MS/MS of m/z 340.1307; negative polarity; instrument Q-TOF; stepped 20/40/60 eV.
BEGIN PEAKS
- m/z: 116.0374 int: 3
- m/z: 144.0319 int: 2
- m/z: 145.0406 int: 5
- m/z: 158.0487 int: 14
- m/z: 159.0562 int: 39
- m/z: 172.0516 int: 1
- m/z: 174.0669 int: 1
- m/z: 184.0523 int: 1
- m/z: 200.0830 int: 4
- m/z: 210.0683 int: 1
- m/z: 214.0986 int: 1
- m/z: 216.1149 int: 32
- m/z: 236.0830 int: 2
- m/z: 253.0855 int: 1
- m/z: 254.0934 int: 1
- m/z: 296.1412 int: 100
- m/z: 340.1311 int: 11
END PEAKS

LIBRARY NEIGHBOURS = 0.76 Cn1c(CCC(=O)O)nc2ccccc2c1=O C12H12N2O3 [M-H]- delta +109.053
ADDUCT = [M-H]-
FORMULA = C18H19N3O4
FRAGMENTS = 296.1412 C17H18N3O2-, 216.1149 C12H14N3O-, 200.0830 C11H10N3O-, 159.0562 C9H7N2O-, 158.0487 C9H6N2O-, 145.0406 C8H5N2O-
SMILES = CC(C)N(Cc1nc2ccccc2c(=O)[nH]1)Cc1ccc(C(=O)O)o1
